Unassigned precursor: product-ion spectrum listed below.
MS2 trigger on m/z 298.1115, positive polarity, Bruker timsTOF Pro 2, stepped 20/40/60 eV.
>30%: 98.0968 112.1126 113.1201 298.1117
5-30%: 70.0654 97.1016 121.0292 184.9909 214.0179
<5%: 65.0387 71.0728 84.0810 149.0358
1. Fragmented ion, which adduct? [M+H]+
2. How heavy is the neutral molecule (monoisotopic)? 297.1035
3. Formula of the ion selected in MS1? C14H20NO4S+
4. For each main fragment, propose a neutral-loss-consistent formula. 214.0179 C8H8NO4S+, 121.0292 C7H5O2+, 113.1201 C7H15N+, 112.1126 C7H14N+, 98.0968 C6H12N+
5. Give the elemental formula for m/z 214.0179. C8H8NO4S+
6. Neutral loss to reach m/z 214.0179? C6H12
7. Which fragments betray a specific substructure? 84.0810 = tetrahydropyridinium (piperidine type)
8. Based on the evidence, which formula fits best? C14H19NO4S
9. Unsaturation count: 6
10. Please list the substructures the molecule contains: carboxylic acid, sulfonamide, benzene ring, piperidine
11. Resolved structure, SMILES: CC1CC(C)CN(S(=O)(=O)c2cccc(C(=O)O)c2)C1
